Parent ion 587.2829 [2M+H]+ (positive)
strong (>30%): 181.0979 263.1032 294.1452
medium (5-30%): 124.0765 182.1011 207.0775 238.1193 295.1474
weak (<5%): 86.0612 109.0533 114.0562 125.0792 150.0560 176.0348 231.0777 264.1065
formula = C14H19N3O4
precursor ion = C28H39N6O8+
fragments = 294.1452 C14H20N3O4+, 263.1032 C13H15N2O4+, 238.1193 C11H16N3O3+, 207.0775 C10H11N2O3+, 181.0979 C9H13N2O2+, 124.0765 C7H10NO+
smiles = CCC(=O)NCC(=O)Nc1cc(C(=O)NC)ccc1OC
instrument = Bruker timsTOF Pro 2
collision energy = stepped 20/40/60 eV
ccs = 226.3
